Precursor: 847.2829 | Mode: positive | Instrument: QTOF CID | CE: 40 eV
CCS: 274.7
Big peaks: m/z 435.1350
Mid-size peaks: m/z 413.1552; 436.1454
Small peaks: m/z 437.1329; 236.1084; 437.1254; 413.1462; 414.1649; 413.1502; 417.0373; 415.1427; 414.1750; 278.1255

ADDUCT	[2M+Na]+
NEUTRAL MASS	412.1457
FORMULA	C22H24N2O4S
FRAGMENTS	435.1350 C22H24N2NaO4S+
GROUPS	amide; sulfone; methoxy; benzene ring; indole
SMILES	c1(-c2ccc(OC)cc2)[nH]c2ccccc2c1CCC(=O)NC1CCS(=O)(=O)C1
